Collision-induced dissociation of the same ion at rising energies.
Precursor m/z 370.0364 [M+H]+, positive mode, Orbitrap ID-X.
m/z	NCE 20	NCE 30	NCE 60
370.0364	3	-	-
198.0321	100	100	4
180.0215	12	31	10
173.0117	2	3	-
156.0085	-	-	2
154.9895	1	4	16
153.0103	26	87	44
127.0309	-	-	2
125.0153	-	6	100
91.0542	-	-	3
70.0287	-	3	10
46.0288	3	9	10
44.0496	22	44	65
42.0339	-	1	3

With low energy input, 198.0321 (C9H9ClNO2+) is the prominent product ion; with high energy input, 125.0153 (C7H6Cl+) is.
{"formula": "C15H13Cl2N3O4", "smiles": "NCCOc1ccc(Cl)cc1C(=O)Nc1ccc([N+](=O)[O-])cc1Cl"}
